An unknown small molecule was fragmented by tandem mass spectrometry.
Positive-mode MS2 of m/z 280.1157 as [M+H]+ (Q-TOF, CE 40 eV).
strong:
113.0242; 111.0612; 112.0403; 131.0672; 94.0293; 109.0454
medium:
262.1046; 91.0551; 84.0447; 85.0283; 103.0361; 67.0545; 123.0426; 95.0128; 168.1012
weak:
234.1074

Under [M+H]+, neutral M equals 280.1157 - 1.0073 = 279.1084 Da.
Of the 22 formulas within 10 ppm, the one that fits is C12H16F3NO3 (+0.7 ppm, RDBE 4).
Given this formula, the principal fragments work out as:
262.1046 C12H15F3NO2+, loss of water (H2O)
131.0672 C7H9F2+, loss of C5H8FNO3
113.0242 C5H5O3+, loss of C7H12F3N
103.0361 C5H5F2+, loss of C7H12FNO3
85.0283 C4H5O2+, loss of C8H12F3NO
84.0447 C4H6NO+, loss of C8H11F3O2
67.0545 C5H7+, loss of C7H10F3NO3
Which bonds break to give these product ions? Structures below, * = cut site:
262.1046 *C(=O)C1CC1C(=O)NC(C1CCCC1)C(F)(F)F
113.0242 *C(=O)C1CC1C(=O)O
85.0283 *C1CC1C(=O)O
84.0447 *NC(=O)C1CC1*
The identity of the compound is O=C(O)C1CC1C(=O)NC(C1CCCC1)C(F)(F)F, formula C12H16F3NO3.
Without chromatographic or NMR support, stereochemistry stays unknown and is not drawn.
